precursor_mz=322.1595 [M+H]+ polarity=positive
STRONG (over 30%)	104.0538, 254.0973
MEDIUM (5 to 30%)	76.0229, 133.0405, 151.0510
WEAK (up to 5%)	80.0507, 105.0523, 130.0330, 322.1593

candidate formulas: C9H23N9S2 (+1.4 ppm), C14H17F2N7 (+2.7 ppm), C16H23N3O2S (+3.5 ppm); 33 CHNOPSFCl formulas within 10 ppm
formula: C16H23N3O2S
groups: urea, thioether, pyridine
smiles: O=C(NCc1ccnc(OC2CCCC2)c1)N1CCSCC1
instrument: Bruker timsTOF Pro 2
collision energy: 20/40/60 eV combined
ccs: 181.4
